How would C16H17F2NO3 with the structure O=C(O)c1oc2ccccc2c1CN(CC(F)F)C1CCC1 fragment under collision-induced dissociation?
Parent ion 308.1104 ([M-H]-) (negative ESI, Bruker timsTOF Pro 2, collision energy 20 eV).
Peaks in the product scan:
  170.061 = 100 C11H8NO-
  224.109 = 54 C15H14NO-
  244.116 = 36
  196.077 = 29 C13H10NO-
  225.118 = 7
  264.118 = 7
  308.110 = 5 C16H16F2NO3-
  183.081 = 3 C13H11O-
